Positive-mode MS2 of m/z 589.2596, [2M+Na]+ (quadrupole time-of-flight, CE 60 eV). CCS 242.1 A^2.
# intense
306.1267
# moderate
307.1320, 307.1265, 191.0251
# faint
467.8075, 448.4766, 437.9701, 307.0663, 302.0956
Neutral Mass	283.1354
Formula	C13H21N3O2S
Rdbe	5
Groups	urea, morpholine, thiazole
Smiles	CCc1cnc(CNC(=O)N2CCOCC2CC)s1
